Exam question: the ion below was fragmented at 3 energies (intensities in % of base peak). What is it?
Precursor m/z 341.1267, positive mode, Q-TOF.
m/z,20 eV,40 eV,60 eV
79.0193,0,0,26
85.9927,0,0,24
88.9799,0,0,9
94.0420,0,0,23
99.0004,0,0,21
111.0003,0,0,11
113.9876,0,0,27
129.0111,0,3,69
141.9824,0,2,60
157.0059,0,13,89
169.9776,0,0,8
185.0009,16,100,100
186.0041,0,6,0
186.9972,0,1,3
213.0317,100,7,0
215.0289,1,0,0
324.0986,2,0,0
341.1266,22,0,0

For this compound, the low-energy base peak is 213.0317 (C10H10ClO3+) and the high-energy base peak is 185.0009 (C8H6ClO3+).
ADDUCT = [M+H]+
FRAGMENTS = 213.0317 C10H10ClO3+; 185.0009 C8H6ClO3+; 157.0059 C7H6ClO2+; 129.0111 C6H6ClO+; 111.0003 C6H4Cl+; 79.0193 C5H3O+
FORMULA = C16H21ClN2O4
SMILES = N1(C(=O)c2cc(Cl)c(OCC)c(OC)c2)CC(C)C(C(N)=O)C1
